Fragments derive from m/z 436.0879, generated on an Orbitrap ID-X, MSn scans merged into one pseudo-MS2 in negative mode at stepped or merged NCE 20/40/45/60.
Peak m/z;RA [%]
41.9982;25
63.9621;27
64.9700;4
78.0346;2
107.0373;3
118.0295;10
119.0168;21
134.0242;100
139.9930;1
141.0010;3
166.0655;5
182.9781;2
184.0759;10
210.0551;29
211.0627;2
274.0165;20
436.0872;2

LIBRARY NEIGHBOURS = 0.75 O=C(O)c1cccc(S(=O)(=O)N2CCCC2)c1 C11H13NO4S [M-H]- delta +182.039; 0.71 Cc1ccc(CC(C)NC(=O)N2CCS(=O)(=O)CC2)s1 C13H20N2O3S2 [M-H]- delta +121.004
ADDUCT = [M-H]-
FORMULA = C20H23NO6S2
SMILES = CC(C)Oc1ccccc1NC(=O)c1ccc(S(=O)(=O)C2CCS(=O)(=O)C2)cc1
